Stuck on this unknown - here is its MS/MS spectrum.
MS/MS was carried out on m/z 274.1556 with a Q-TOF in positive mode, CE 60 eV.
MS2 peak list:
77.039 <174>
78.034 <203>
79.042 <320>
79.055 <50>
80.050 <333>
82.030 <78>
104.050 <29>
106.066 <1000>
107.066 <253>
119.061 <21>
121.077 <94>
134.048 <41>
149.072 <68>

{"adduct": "[M+H]+", "neutral_mass": "273.1477", "precursor_ion": "C15H20N3O2+", "fragments": "106.066 C7H8N+, 80.050 C5H6N+, 79.042 C5H5N+, 78.034 C5H4N+, 77.039 C6H5+", "formula": "C15H19N3O2", "rdbe": "8", "groups": "amide; pyridine", "smiles": "Cc1noc(C(C)C)c1C(=O)NC(C)c1cccnc1"}
